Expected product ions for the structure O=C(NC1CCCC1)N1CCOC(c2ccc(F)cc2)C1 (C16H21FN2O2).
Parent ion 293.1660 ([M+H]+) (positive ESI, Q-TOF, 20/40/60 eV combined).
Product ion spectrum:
m/z: 91.055 101.039 103.055 109.045 118.065 121.046 123.061 127.054 135.048 135.061 136.057 137.065 146.053 147.061 148.057 162.072 164.087 182.098 225.104 293.166
I: 3 3 6 12 5 3 5 4 3 3 7 16 3 4 4 3 7 100 6 14
